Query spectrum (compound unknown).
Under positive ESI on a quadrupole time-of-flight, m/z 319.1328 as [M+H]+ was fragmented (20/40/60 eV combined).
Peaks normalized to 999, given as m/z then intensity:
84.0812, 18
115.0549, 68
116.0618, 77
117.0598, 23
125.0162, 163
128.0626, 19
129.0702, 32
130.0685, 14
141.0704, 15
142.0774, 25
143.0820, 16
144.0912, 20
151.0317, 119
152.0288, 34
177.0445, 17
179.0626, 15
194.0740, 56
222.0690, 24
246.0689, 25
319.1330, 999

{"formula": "C16H19ClN4O", "smiles": "CCn1nncc1C(=O)N1CCCCC1c1cccc(Cl)c1"}
